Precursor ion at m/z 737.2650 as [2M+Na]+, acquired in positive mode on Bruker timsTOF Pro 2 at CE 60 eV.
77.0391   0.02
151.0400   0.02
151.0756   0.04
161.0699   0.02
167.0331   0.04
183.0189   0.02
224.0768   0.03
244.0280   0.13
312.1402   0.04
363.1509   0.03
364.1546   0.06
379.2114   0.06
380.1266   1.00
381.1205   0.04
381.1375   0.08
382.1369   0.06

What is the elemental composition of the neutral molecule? C20H20FNO4
Identify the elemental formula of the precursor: C40H40F2N2NaO8+
Label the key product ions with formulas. 380.1266 C20H20FNNaO4+; 151.0756 C9H11O2+
Diagnostic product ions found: 77.0391 = phenyl
Structure, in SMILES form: COc1cccc(C(=O)N2CCC(C(=O)O)(c3ccccc3)CC2)c1F
